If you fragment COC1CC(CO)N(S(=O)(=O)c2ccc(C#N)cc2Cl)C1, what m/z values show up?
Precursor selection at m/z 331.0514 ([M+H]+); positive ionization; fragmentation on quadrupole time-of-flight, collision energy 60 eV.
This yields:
68.0494	151	C4H6N+
80.0495	201	C5H6N+
98.0597	313	C5H8NO+
99.0109	124
100.0184	999	C7H2N+
118.0274	79
123.9940	87
135.9956	943	C7H3ClN+
154.0062	112
164.0018	550
